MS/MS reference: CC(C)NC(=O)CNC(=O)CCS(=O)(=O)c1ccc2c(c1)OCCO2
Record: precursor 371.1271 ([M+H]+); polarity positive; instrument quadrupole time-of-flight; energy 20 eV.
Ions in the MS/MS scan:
371.127   16 [C16H23N2O6S+]
314.055   4 [C12H14N2O6S+]
312.054   44 [C13H14NO6S+]
286.056   2
284.059   26 [C12H14NO5S+]
257.032   7
255.033   100 [C11H11O5S+]
183.012   32 [C8H7O3S+]
171.113   2 [C8H15N2O2+]
117.103   9 [C5H13N2O+]
112.040   17 [C5H6NO2+]
84.044   3 [C4H6NO+]
